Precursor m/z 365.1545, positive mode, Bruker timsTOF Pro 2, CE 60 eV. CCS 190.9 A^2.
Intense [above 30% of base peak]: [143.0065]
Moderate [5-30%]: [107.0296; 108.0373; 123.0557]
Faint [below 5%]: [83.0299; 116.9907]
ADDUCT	[M+H]+
NEUTRAL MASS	364.1466
FORMULA	C18H22ClFN4O
GROUPS	amide; tertiary amine; benzene ring; piperidine; pyrazole; aryl fluoride; aryl chloride
SMILES	Cc1cc(C(=O)NC2CCCN(Cc3ccc(F)cc3Cl)C2)n(C)n1
